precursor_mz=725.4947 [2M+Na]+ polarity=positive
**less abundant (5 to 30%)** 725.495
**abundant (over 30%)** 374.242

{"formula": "C19H33N3O3", "precursor_ion": "C38H66N6NaO6+", "fragments": "374.242 C19H33N3NaO3+", "instrument": "Bruker timsTOF Pro 2", "collision_energy": "20 eV", "ccs": "272.6"}
